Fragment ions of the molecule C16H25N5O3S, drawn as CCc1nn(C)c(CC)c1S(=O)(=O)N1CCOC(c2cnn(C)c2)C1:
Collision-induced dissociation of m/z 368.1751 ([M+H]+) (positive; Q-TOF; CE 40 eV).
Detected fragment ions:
70.0653 = 31
95.0610 = 15
107.0609 = 15
109.0769 = 29
111.0560 = 8
121.0765 = 11
133.0768 = 6
136.0876 = 98
137.1079 = 22
139.1240 = 7
150.1032 = 14
153.1025 = 6
155.0643 = 11
167.1063 = 52
201.0699 = 100
203.0667 = 6
219.0805 = 19
